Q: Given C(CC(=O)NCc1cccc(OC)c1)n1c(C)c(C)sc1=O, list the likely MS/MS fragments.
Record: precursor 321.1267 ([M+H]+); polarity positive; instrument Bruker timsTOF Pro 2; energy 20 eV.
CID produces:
121.0654	14 C8H9O+
130.0326	7 C5H8NOS+
142.0327	7 C6H8NOS+
178.0982	9
184.0433	100 C8H10NO2S+
186.0402	6
192.1026	9 C11H14NO2+
321.1274	4 C16H21N2O3S+
CCS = 180.3
